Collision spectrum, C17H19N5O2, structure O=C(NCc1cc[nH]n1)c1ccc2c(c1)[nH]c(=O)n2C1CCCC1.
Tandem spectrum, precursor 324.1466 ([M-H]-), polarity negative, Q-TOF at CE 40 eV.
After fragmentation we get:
{[132.0334] 6; [133.0408] 62; [158.0354] 8; [173.1076] 3; [175.0373] 5; [176.0466] 75; [201.1034] 100; [216.1123] 3; [244.1091] 73}
CCS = 185.9
